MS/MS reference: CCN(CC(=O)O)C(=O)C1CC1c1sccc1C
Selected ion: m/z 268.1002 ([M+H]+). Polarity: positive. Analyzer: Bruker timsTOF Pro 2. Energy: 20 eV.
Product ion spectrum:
104.072 (43);
131.050 (35);
137.042 (123);
165.038 (999);
167.033 (59)
